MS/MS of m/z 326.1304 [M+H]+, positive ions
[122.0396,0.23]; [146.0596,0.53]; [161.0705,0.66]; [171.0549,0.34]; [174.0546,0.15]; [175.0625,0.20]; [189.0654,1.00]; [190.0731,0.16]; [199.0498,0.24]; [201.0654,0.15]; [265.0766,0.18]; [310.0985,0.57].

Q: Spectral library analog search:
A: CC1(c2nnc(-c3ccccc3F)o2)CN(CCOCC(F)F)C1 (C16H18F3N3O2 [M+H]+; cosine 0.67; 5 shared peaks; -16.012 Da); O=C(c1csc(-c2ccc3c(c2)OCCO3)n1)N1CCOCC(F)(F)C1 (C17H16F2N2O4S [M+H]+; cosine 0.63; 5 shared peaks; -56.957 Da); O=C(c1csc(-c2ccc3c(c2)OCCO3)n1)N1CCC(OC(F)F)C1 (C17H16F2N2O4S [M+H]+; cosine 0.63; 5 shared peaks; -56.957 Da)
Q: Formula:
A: C18H16FN3O2
Q: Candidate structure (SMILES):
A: c1(OC)cc2c(cc1OC)-c1[nH]nc(Nc3cccc(F)c3)c1C2
Q: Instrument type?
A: Orbitrap ID-X
Q: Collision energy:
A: NCE 60
